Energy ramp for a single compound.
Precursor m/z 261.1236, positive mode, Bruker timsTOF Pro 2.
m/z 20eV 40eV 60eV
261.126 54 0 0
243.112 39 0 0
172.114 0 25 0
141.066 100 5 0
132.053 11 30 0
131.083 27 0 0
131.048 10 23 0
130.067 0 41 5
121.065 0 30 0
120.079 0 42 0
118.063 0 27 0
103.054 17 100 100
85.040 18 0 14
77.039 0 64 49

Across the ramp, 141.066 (C6H9N2O2+) is the base peak at the low end and 103.054 (C8H7+) at the high end.
ADDUCT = [M+H-NH3]+
FRAGMENTS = 243.112 C14H15N2O2+; 172.114 C12H14N+; 141.066 C6H9N2O2+; 130.067 C9H8N+; 121.065 C8H9O+; 103.054 C8H7+; 85.040 C3H5N2O+; 77.039 C6H5+
FORMULA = C14H19N3O3
SMILES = NC(=O)N1CCC(NC(=O)C(O)Cc2ccccc2)C1
